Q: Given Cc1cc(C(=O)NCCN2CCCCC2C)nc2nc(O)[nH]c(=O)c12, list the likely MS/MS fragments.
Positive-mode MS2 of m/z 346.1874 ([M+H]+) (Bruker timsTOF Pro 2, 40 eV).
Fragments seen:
<pre>
203.0574[100.0]
247.0836[82.9]
204.0479[22.3]
160.0514[14.5]
186.0309[3.6]
126.1283[3.1]
100.1126[2.1]
</pre>
Ion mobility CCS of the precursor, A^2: 181.4
